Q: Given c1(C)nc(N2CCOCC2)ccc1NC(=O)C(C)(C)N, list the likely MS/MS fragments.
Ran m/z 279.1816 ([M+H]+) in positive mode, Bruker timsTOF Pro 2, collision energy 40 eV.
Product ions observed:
above 30% of base peak: 190.1348 [C11H16N3+] 218.1297 [C12H16N3O+] 234.1610 [C13H20N3O+] 262.1556 [C14H20N3O2+]
5-30%: 133.0774 [C8H9N2+] 147.0927 [C9H11N2+] 148.0891 [C8H10N3+] 149.0964 150.1031 [C8H12N3+] 188.1193 [C11H14N3+] 193.1227 194.1299 [C10H16N3O+]
Collision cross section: 172.0
